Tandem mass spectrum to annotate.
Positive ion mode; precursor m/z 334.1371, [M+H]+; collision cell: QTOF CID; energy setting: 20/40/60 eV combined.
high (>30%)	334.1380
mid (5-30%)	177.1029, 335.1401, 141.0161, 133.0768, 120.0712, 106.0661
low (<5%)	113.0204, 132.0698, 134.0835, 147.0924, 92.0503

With [M+H]+ as the ion type, we get M = 334.1371 - 1.0073 = 333.1298.
53 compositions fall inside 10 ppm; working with C17H17F2N3O2 (+2.8 ppm; RDBE 10).
Here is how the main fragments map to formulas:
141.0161 C7H3F2O+, loss of C10H15N3O
113.0204 C6H3F2+, loss of C11H15N3O2
Suggested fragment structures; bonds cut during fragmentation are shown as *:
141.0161 *C(=O)c1cc(F)ccc1F
113.0204 *c1cc(F)ccc1F
Taken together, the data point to O=C(NCc1cccc(N2CCOCC2)n1)c1cc(F)ccc1F (C17H17F2N3O2).
